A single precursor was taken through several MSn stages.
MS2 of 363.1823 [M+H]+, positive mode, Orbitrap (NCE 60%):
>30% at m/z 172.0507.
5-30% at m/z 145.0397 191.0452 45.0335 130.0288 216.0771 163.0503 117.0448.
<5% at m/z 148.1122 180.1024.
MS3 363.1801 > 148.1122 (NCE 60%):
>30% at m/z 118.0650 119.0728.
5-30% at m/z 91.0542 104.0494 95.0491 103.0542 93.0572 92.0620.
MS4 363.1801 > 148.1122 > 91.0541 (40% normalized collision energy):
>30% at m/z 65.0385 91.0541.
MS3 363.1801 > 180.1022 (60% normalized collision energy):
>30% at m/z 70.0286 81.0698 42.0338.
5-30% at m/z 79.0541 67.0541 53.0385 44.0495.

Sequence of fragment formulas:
C21H23N4O2+ -(C11H9N3O2)-> C10H14N+ -(C3H7N)-> C7H7+
- Which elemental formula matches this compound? C21H22N4O2
- Canonical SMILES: CCc1ccc(C2CNCCN2C(=O)c2n[nH]c(=O)c3ccccc23)cc1
